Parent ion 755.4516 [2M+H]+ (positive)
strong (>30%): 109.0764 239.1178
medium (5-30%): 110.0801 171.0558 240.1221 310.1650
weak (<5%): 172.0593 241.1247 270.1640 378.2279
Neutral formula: C22H27N5O. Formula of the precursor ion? C44H55N10O2+. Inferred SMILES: Cc1c(CN(C)C(=O)c2cnn(C3CCCC3)c2-c2ccccc2)cnn1C. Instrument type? Bruker timsTOF Pro 2. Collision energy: 60 eV. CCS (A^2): 279.6.
